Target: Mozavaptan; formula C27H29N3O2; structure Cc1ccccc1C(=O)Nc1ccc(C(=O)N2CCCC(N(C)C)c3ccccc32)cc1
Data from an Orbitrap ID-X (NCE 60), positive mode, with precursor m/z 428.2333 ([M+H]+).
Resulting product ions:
large (above 30% of base peak): m/z 119.0495 [C8H7O+]
medium (5-30%): m/z 91.0544 [C7H7+]
small (below 5%): m/z 109.0651, 121.0287, 144.0813 [C10H10N+], 238.0874 [C15H12NO2+]
